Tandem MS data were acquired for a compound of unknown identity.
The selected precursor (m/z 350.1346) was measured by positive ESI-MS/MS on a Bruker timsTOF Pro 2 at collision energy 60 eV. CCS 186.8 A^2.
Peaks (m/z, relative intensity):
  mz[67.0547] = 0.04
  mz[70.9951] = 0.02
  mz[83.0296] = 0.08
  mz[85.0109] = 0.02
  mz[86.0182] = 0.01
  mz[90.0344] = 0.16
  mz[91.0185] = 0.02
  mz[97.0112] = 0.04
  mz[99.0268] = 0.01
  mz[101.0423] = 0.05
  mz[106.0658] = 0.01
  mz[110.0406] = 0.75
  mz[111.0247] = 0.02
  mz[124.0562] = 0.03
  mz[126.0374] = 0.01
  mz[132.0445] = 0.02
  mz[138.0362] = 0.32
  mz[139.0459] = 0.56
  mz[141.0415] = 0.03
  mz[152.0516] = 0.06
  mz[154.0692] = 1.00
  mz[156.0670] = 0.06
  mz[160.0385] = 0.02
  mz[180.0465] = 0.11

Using [M+H]+, the arithmetic 350.1346 - 1.0073 gives 349.1273 Da for M.
Formula: C17H20FN3O2S, +3.7 ppm, RDBE 9 (one of 75 candidates at 10 ppm).
What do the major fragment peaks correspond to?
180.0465 C9H7FNO2+, loss of C8H14N2S
156.0670 C10H8N2+, loss of C7H13FNO2S
152.0516 C8H7FNO+, loss of C9H14N2OS
138.0362 C7H8NS+, loss of C10H13FN2O2
110.0406 C6H5FN+, loss of C11H16N2O2S
97.0112 C5H5S+, loss of C12H16FN3O2
90.0344 C6H4N+, loss of C11H17FN2O2S
Fragment-to-structure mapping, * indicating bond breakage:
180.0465 *C(=O)c1ccc(F)c(NC(C)=O)c1
152.0516 *c1ccc(F)c(NC(C)=O)c1
138.0362 *Cc1nc(CC)c(C)s1
110.0406 *Nc1cc(*)ccc1F
Everything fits C(CNC(=O)c1ccc(F)c(NC(C)=O)c1)c1nc(CC)c(C)s1, a C17H20FN3O2S molecule.
